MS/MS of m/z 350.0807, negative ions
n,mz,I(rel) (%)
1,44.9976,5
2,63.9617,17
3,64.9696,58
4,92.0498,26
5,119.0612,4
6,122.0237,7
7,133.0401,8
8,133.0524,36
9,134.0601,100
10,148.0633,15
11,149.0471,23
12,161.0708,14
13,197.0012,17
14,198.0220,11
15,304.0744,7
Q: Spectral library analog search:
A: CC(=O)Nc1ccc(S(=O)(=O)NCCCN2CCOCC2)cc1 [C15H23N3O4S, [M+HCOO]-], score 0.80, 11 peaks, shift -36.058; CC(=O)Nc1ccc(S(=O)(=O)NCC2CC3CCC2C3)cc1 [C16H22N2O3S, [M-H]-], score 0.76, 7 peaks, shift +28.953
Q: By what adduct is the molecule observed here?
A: [M+HCOO]-
Q: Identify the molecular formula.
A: C14H15N3O3S
Q: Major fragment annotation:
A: 134.0601 C8H8NO-; 133.0524 C8H7NO-; 92.0498 C6H6N-; 64.9696 HO2S-; 63.9617 O2S-
Q: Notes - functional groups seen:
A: amide; sulfonamide; benzene ring; pyridine
Q: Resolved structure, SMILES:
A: c1cc(S(=O)(=O)NCc2cccnc2)ccc1NC(C)=O
Q: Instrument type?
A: Orbitrap ID-X
Q: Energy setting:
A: NCE 60%
